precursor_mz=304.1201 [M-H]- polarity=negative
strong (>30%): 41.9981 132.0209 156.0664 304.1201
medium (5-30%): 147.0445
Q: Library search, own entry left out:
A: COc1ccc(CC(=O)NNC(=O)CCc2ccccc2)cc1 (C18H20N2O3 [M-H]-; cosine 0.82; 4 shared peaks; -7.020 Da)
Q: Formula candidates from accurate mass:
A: C11H22F3NO3S (+0.4 ppm), C9H19N7O3S (+1.2 ppm), C8H21ClFN5O4 (+2.5 ppm), C16H19NO5 (+3.5 ppm); 16 CHNOPSFCl formulas within 5 ppm
Q: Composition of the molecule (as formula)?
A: C16H19NO5
Q: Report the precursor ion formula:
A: C16H18NO5-
Q: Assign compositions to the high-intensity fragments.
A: 156.0664 C7H10NO3-, 147.0445 C9H7O2-, 132.0209 C8H4O2-, 41.9981 CNO-
Q: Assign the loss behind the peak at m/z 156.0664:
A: C9H8O2
Q: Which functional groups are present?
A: amide; alcohol; methoxy; benzene ring; furan
Q: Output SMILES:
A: O=C(NCC1(O)CCOCC1)c1cc2cccc(OC)c2o1
Q: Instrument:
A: Orbitrap ID-X
Q: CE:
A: merged NCE 20/30/60
